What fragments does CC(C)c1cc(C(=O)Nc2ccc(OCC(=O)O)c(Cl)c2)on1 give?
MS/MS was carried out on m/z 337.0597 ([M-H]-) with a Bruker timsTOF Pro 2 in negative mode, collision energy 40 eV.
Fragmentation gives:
m/z 132.0090 , 3; 140.9983 , 5; 164.9983 , 11; 167.9862 , 100; 235.9988 , 8
